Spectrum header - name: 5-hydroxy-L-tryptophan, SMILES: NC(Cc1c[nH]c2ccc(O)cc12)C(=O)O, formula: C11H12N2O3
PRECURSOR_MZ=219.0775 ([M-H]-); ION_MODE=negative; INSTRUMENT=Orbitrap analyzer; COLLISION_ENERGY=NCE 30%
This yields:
• 72.0086=5 <C2H2NO2->
• 74.0242=45 <C2H4NO2->
• 132.0448=67 <C8H6NO->
• 144.0447=100 <C9H6NO->
• 158.0603=15 <C10H8NO->
• 175.0869=4 <C10H11N2O->
• 219.0766=9 <C11H11N2O3->
